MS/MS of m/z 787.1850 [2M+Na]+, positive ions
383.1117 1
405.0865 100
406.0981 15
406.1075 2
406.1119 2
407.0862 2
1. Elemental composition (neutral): C20H18N2O4S
2. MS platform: Bruker timsTOF Pro 2
3. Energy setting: 40 eV
4. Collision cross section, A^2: 272.7
